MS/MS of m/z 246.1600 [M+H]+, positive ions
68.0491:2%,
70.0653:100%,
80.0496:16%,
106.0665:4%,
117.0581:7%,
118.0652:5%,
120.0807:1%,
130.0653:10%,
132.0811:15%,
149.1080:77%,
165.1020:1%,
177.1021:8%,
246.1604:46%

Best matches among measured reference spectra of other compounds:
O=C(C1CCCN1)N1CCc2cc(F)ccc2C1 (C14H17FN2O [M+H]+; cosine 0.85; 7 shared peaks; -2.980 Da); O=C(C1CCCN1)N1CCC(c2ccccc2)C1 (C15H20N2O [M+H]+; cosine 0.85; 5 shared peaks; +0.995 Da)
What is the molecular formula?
C14H19N3O
Main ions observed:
149.1080 C9H13N2+; 80.0496 C5H6N+; 70.0653 C4H8N+
2D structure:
O=C(C1CCCN1)N1CCCC1c1cccnc1
MS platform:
Bruker timsTOF Pro 2
CE:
20/40/60 eV combined
CCS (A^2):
158.8
